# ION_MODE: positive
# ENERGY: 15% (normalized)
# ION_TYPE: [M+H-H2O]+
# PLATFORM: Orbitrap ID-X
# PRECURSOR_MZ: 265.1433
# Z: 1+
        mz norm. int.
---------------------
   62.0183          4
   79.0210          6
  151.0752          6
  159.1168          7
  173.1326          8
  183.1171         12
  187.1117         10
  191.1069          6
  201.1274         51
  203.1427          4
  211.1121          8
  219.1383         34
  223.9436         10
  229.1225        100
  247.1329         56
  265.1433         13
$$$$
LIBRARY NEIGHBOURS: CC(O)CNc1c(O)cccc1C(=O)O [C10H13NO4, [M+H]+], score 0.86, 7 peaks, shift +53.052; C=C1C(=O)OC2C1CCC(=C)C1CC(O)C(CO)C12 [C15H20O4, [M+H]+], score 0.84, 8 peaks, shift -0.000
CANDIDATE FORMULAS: C9H15FN10 (+0.2 ppm), C13H24F2O2S (+0.3 ppm), C15H22O5 (-0.5 ppm), C8H22N6O3S (-2.9 ppm); 11 CHNOPSFCl formulas within 5 ppm
FORMULA: C15H22O5
RDBE: 5
CLASS: Terpene lactones
SMILES: C=C1C(=O)OC2C1CCC(C)C(CCC(=O)O)C2(C)O
